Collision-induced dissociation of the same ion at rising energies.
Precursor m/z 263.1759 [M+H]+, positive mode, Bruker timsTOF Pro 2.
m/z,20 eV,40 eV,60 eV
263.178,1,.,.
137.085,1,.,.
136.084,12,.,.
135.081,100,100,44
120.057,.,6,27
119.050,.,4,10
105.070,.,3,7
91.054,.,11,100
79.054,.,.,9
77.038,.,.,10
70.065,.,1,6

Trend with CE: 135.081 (C9H11O+) dominant early, 91.054 (C7H7+) dominant late.
1. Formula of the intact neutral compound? C15H22N2O2
2. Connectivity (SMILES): COc1ccc(CN(C)C(=O)C2CCCN2)cc1C
